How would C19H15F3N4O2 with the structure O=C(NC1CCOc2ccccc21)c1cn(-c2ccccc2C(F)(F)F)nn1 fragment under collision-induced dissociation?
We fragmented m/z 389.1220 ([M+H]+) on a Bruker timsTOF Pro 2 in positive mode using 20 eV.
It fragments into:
ions = [(105.070, 5, "C8H9+"), (133.065, 100), (166.047, 12), (186.053, 6), (209.053, 3), (212.033, 6), (229.059, 3), (257.066, 12, "C10H8F3N4O+")]
CCS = 187.3
